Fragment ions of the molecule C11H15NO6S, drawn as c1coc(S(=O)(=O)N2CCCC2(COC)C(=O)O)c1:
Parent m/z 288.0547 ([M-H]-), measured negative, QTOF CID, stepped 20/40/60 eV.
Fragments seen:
63.9628	4
65.0039	6
67.0194	25
120.0457	15
130.9809	100
148.0772	31
212.0395	30
288.0545	10
CCS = 158.2
